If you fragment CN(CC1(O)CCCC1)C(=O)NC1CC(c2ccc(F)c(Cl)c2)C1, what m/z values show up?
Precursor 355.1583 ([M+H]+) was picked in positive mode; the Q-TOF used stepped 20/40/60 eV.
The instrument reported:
  79.055 [70]
  81.071 [204]
  112.113 [999]
  130.123 [48]
  143.006 [48]
  147.061 [54]
  148.069 [78]
  183.038 [27]
  337.148 [678]
